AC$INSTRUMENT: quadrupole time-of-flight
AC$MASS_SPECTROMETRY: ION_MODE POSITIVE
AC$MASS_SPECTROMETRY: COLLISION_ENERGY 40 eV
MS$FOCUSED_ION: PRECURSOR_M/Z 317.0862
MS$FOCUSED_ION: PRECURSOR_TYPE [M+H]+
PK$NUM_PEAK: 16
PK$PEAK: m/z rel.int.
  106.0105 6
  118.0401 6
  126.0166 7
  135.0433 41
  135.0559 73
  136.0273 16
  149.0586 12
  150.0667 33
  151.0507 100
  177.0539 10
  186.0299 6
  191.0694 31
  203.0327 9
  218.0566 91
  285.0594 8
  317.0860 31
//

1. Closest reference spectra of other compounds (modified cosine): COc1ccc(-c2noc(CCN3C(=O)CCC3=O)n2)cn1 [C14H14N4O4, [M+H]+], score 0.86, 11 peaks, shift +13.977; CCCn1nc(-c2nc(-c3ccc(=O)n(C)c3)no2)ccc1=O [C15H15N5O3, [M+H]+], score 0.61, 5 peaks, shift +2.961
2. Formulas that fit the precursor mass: C13H15F2N2O3P (+0.3 ppm), C12H11F3N4O3 (+1.9 ppm), C11H22Cl2N2O2S (+3.2 ppm), C12H19F3O2S2 (+3.4 ppm), C16H14FN2O2P (+3.9 ppm); 64 CHNOPSFCl formulas within 10 ppm
3. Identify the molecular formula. C12H11F3N4O3
4. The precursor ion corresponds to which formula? C12H12F3N4O3+
5. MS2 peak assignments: 285.0594 C11H8F3N4O2+; 218.0566 C10H8N3O3+; 150.0667 C7H8N3O+
6. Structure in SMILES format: COc1ccc(-c2noc(CC(=O)NCC(F)(F)F)n2)cn1
